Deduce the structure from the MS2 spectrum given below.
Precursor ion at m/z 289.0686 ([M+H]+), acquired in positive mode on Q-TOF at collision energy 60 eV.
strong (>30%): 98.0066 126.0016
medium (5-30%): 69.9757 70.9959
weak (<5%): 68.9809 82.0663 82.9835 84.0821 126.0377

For [M+H]+ the neutral molecule weighs 289.0686 - 1.0073 = 288.0613.
Mass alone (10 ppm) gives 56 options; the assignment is C11H16N2O3S2, error +3.8 ppm, RDBE 5.
Working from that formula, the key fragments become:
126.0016 C5H4NOS+, loss of C6H13NO2S
98.0066 C4H4NS+, loss of C7H13NO3S
70.9959 C3H3S+, loss of C8H14N2O3S
Fragment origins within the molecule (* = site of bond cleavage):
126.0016 *C(=O)c1cc(C)sn1
98.0066 *c1cc(C)sn1
Answer: 3-[3-(methanesulfonylmethyl)pyrrolidine-1-carbonyl]-5-methyl-1,2-thiazole; C11H16N2O3S2; Cc1cc(C(=O)N2CCC(CS(C)(=O)=O)C2)ns1
